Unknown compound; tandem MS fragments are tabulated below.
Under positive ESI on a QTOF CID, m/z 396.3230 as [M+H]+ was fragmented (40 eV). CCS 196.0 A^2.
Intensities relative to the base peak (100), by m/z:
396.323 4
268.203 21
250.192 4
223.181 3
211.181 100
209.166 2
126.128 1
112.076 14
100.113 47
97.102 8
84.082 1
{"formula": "C22H41N3O3", "groups": "amide, methoxy, secondary amine, piperidine", "smiles": "C(C)(C)(C)C(CCOC)NCC(=O)N1CCC(C(=O)N2CCCCCC2)CC1"}
